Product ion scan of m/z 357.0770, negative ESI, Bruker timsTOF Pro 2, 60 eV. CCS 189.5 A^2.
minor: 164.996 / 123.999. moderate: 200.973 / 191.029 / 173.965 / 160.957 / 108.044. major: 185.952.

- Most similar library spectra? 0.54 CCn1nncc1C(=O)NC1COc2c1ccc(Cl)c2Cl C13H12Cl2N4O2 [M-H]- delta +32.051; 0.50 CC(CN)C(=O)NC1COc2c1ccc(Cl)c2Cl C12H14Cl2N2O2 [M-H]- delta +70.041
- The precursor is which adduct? [M-H]-
- Which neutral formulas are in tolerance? C13H16F2N6S2 (-0.9 ppm), C16H20Cl2N2O3 (-2.3 ppm), C10H20ClN4O6P (+9.4 ppm); 130 CHNOPSFCl formulas within 10 ppm
- Formula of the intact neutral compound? C16H20Cl2N2O3
- Contained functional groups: amide; tertiary amine; benzene ring; morpholine; aryl chloride
- Best-matching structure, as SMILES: CC(C)(C(=O)NC1COc2c1ccc(Cl)c2Cl)N1CCOCC1
